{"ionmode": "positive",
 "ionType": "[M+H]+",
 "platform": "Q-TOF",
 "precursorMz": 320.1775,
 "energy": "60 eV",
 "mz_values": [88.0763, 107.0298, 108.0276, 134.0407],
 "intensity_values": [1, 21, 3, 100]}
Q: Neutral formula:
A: C17H22FN3O2
Q: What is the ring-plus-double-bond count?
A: 8
Q: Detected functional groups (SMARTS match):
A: amide, secondary amine, nitrile, benzene ring, morpholine, aryl fluoride
Q: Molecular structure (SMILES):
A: C1CN(C(=O)C(NCc2cc(C#N)ccc2F)C(C)C)CCO1
